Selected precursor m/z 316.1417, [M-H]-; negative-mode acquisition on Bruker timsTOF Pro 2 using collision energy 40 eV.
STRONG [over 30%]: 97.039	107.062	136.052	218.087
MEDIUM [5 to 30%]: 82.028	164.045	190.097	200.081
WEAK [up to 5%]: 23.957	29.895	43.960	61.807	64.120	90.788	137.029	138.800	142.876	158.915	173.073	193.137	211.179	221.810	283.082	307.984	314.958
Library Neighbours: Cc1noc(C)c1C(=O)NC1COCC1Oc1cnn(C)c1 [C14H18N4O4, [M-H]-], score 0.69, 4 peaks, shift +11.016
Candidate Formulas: C15H19N5O3 (+0.6 ppm), C15H27NO2S2 (+2.1 ppm), C13H24N3O4P (-4.6 ppm); 31 CHNOPSFCl formulas within 10 ppm
Formula: C15H19N5O3
Smiles: C1(Oc2cnn(C)c2)COCC1NC(=O)c1cc(C2CC2)[nH]n1
